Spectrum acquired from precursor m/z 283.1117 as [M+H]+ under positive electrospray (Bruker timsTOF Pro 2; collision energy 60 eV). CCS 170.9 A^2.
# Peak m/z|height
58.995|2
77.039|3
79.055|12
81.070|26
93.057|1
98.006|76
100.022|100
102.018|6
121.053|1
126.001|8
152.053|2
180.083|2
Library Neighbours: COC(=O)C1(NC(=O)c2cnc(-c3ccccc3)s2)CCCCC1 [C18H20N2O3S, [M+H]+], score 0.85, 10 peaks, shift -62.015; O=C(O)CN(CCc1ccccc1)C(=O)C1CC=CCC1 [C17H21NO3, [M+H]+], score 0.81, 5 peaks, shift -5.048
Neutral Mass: 282.1038
Formula: C13H18N2O3S
Smiles: COC(=O)C1(NC(=O)c2cnc(C)s2)CCCCC1
Name: methyl 1-(2-methyl-1,3-thiazole-5-amido)cyclohexane-1-carboxylate
